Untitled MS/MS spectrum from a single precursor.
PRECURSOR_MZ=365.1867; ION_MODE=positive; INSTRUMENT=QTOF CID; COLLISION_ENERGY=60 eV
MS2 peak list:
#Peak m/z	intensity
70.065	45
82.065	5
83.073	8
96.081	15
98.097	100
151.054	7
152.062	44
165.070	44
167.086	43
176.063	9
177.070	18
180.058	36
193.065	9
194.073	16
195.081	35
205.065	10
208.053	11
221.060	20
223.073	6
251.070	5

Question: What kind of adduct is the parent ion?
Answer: [M+H]+
Question: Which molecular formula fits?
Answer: C22H24N2O3
Question: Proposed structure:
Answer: COc1ccccc1-c1cccc2cc(C(=O)NC3CCN(C)CC3)oc12
